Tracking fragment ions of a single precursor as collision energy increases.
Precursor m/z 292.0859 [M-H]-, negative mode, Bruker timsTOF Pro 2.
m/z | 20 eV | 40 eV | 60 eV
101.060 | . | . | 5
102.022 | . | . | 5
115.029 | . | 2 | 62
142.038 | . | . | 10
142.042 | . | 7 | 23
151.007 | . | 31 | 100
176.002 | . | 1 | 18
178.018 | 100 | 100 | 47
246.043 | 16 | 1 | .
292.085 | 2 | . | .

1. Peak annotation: 246.043 C12H9ClN3O-; 178.018 C8H5ClN3-; 176.002 C8H3ClN3-; 142.042 C8H4N3-
2. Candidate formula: C14H16ClN3O2
3. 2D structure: N(CC(C)C(=O)OCC)c1ncnc2cc(Cl)ccc12
